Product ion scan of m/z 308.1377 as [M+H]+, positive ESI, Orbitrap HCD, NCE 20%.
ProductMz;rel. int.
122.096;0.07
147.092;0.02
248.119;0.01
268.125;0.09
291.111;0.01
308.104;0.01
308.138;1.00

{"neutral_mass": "307.1296", "candidate_formulas": "C13H17F4N3O (-1.1 ppm), C16H16F3N3 (+2.6 ppm), C13H18ClN7 (-2.6 ppm), C8H20F3N5O2S (+4.7 ppm), C10H18F5N3O2 (-4.9 ppm); 14 CHNOPSFCl formulas within 5 ppm", "formula": "C16H16F3N3", "groups": "aniline nitrogen, guanidine, benzene ring, trifluoromethyl", "name": "1A-116", "smiles": "Cc1cc(C)cc(NC(N)=Nc2ccccc2C(F)(F)F)c1"}
